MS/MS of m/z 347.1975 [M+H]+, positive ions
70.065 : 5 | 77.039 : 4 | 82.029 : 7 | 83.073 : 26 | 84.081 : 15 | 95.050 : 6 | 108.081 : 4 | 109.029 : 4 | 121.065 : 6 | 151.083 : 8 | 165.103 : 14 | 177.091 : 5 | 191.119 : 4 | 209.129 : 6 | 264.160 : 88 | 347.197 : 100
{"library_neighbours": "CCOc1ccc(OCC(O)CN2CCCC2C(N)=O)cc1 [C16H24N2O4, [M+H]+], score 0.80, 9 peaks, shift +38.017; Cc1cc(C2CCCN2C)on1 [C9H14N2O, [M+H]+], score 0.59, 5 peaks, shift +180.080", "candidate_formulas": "C19H32ClFS (+1.4 ppm), C19H26N2O4 (+2.8 ppm), C9H25ClF2N10 (-5.2 ppm), C10H25F3N8S (+7.9 ppm); 39 CHNOPSFCl formulas within 10 ppm", "formula": "C19H26N2O4", "fragments": "264.160 C15H22NO3+, 84.081 C5H10N+, 83.073 C5H9N+", "rdbe": "8", "name": "1-(4-ethoxyphenoxy)-3-[2-(3-methyl-1,2-oxazol-5-yl)pyrrolidin-1-yl]propan-2-ol", "smiles": "CCOc1ccc(OCC(O)CN2CCCC2c2cc(C)no2)cc1", "instrument": "Bruker timsTOF Pro 2", "collision_energy": "20/40/60 eV combined", "ccs": "185.2"}
